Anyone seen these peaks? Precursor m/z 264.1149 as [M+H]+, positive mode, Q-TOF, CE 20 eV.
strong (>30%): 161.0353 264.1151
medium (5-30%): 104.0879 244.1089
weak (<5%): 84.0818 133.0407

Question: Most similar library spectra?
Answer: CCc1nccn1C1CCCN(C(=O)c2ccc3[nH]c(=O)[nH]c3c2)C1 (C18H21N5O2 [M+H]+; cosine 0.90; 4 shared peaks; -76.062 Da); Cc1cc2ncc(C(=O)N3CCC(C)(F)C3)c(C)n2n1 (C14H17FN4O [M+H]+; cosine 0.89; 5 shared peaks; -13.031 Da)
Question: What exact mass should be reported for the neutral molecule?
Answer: 263.1070
Question: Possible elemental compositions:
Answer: C13H14FN3O2 (+2.4 ppm), C11H19FNO3P (-3.9 ppm), C10H18ClF4N (+4.7 ppm), C13H17N3OS (-6.1 ppm), C16H13N3O (+6.7 ppm); 15 CHNOPSFCl formulas within 10 ppm
Question: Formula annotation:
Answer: C13H14FN3O2
Question: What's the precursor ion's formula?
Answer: C13H15FN3O2+
Question: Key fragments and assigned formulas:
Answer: 244.1089 C13H14N3O2+; 161.0353 C8H5N2O2+; 104.0879 C5H11FN+; 84.0818 C5H10N+
Question: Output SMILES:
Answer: CC1(F)CCN(C(=O)c2cc(-c3ccoc3)n[nH]2)C1
